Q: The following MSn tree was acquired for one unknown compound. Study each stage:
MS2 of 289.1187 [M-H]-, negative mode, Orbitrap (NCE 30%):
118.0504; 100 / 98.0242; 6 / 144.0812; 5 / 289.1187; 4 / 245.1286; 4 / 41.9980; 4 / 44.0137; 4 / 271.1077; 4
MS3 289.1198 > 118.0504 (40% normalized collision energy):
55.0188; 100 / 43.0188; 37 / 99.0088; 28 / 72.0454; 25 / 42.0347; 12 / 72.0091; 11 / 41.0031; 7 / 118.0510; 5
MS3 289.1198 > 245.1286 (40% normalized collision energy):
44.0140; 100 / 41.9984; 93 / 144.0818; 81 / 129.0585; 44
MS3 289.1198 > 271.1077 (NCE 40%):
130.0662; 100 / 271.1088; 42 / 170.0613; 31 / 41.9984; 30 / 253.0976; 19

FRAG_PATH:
C15H17N2O4- -(C11H9NO)-> C4H8NO3-
C15H17N2O4- -(CO2)-> C14H17N2O2-
C15H17N2O4- -(H2O)-> C15H15N2O3-
Elemental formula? C15H18N2O4. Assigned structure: Cc1cc2ccccc2n1CC(=O)NC(CCO)C(=O)O.
